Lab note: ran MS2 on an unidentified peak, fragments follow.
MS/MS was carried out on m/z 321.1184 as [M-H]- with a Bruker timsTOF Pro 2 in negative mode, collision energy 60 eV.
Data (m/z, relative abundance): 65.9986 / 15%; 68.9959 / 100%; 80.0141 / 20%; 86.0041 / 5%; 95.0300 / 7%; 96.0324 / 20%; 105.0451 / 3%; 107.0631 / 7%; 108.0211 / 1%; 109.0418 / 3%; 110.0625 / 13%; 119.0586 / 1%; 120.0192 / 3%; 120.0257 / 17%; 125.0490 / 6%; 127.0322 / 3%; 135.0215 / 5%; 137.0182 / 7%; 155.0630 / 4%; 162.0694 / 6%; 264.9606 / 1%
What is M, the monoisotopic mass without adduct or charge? 322.1253. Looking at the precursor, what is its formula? C12H16F3N4O3-. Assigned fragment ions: 155.0630 C7H8FN2O-, 120.0192 C5H2N3O-, 96.0324 C4H4N2O-, 80.0141 C4H2NO-, 68.9959 CF3-, 65.9986 C3NO-. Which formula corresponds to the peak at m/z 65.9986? C3NO-. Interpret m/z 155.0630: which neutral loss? C5H8F2N2O2. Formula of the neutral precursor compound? C12H17F3N4O3. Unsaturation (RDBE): 5. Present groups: amide, tertiary amine, morpholine, trifluoromethyl. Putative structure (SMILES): Cc1noc(C2CN(CC(=O)NCC(F)(F)F)CC(C)O2)n1.
